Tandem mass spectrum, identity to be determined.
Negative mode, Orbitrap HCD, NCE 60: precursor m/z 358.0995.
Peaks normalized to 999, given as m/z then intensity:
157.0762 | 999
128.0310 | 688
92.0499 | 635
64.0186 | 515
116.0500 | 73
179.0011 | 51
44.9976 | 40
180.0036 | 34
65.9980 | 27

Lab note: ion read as [M+HCOO]-, so M = 358.0995 - 44.9982 = 313.1013 Da.
22 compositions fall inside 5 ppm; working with C17H13F2N3O (-4.4 ppm; RDBE 12).
Explaining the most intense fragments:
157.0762 C10H9N2-, loss of C8H5F2NO3
128.0310 C6H4F2N-, loss of C12H10N2O3
92.0499 C6H6N-, loss of C12H8F2N2O3
64.0186 C4H2N-, loss of C14H12F2N2O3
Hit: N-(3,5-difluorophenyl)-5-methyl-1-phenyl-1H-pyrazole-4-carboxamide, C17H13F2N3O, Cc1c(C(=O)Nc2cc(F)cc(F)c2)cnn1-c1ccccc1
